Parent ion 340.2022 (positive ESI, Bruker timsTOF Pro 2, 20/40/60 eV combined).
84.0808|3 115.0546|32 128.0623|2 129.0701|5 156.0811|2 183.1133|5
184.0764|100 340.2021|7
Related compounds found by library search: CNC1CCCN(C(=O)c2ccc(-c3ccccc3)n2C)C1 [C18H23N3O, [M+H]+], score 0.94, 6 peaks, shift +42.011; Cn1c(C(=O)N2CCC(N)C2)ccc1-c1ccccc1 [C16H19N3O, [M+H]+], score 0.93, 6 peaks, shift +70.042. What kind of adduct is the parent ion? [M+H]+. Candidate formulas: C20H25N3O2 (+0.7 ppm), C17H26FN3O3 (-2.6 ppm), C14H27F2N3O4 (-6.0 ppm), C13H30FN5S2 (+6.7 ppm), C18H24F3N3 (+7.9 ppm); 29 CHNOPSFCl formulas within 10 ppm. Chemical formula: C20H25N3O2. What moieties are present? amide, benzene ring, piperidine. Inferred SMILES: c1ccc(-c2ccc(C(=O)N3CCCC(C(=O)NCC)C3)n2C)cc1. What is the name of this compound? N-ethyl-1-(1-methyl-5-phenyl-1H-pyrrole-2-carbonyl)piperidine-3-carboxamide.
